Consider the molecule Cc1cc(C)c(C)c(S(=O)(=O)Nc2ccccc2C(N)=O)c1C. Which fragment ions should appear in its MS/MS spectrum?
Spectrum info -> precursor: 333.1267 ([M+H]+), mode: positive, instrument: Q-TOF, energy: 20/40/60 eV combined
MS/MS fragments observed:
252.138 100
133.102 77
119.036 37
237.112 23
236.103 16
236.110 15
135.053 12
105.070 10
117.073 8
115.054 7
136.055 7
105.067 6
